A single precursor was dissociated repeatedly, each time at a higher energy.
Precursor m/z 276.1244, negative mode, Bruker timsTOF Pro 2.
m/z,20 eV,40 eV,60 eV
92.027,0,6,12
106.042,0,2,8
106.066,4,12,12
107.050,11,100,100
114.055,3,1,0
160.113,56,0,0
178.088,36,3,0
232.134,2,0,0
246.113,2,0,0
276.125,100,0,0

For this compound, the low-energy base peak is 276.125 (C15H18NO4-) and the high-energy base peak is 107.050 (C7H7O-).
ADDUCT: [M-H]-
FORMULA: C15H19NO4
SMILES: Cc1cccc(OC(C)C(=O)N2CCC(C(=O)O)C2)c1
NAME: 1-[2-(3-methylphenoxy)propanoyl]pyrrolidine-3-carboxylic acid
